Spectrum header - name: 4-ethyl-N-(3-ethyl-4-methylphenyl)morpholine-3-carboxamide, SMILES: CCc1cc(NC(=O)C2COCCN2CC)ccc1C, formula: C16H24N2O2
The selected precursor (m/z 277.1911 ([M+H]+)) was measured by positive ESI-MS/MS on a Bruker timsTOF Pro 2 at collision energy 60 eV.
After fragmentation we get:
Dominant: [84.0819 [C5H10N+], 114.0922 [C6H12NO+]]
Intermediate: [86.0609 [C4H8NO+], 86.0975 [C5H12N+]]
Minor: [85.0532 [C4H7NO+]]
Collision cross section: 167.7
